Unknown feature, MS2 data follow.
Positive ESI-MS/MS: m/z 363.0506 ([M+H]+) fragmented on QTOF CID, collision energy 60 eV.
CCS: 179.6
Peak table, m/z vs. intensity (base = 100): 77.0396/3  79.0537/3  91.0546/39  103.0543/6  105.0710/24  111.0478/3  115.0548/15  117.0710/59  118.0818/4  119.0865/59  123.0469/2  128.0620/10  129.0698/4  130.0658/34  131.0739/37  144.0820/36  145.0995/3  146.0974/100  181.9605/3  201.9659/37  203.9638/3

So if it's [M+H]+, the molecule itself is 363.0506 - 1.0073 = 362.0433 Da.
Elemental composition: C17H16BrFN2O, +0.9 ppm, RDBE 10.
MS2 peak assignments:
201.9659 C7H6BrFN+, loss of C10H11NO
181.9605 C7H5BrN+, loss of C10H12FNO
129.0698 C10H9+, loss of C7H8BrFN2O
128.0620 C10H8+, loss of C7H9BrFN2O
103.0543 C8H7+, loss of C9H10BrFN2O
91.0546 C7H7+, loss of C10H10BrFN2O; benzyl/tropylium
Pretty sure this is N-(4-bromo-2-fluorophenyl)-2-(1,2,3,4-tetrahydroisoquinolin-2-yl)acetamide, C17H16BrFN2O, SMILES O=C(CN1CCc2ccccc2C1)Nc1ccc(Br)cc1F.
Isomers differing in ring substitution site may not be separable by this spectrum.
